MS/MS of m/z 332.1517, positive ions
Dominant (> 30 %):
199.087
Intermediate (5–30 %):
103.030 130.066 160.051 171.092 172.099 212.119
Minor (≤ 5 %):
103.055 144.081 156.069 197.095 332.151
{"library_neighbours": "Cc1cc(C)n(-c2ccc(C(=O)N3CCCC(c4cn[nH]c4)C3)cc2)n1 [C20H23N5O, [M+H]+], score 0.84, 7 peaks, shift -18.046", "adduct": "[M+H]+", "candidate_formulas": "C8H20ClF2N9O (-1.0 ppm), C19H17N5O (+3.4 ppm), C14H17F4N5 (+7.3 ppm), C12H24ClF2N3O3 (-9.1 ppm); 41 CHNOPSFCl formulas within 10 ppm", "formula": "C19H17N5O", "fragments": "212.119 C13H14N3+; 199.087 C12H11N2O+; 172.099 C11H12N2+; 171.092 C11H11N2+; 160.051 C8H6N3O+", "rdbe": "14", "smiles": "Cc1cc(C)n(-c2ccc(C(=O)N(C)c3ncccc3C#N)cc2)n1", "instrument": "Bruker timsTOF Pro 2", "collision_energy": "40 eV", "ccs": "182.9"}
